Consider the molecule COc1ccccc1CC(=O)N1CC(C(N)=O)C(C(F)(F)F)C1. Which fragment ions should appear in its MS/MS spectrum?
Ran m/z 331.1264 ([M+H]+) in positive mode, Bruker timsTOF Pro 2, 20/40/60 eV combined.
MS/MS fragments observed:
183.0744  100 C6H10F3N2O+; 121.0652  94 C8H9O+; 91.0545  94 C7H7+; 166.0478  37 C6H7F3NO+; 331.1272  32 C15H18F3N2O3+;
138.0529  17 C5H7F3N+; 93.0702  9 C7H9+; 154.0482  7 C5H7F3NO+
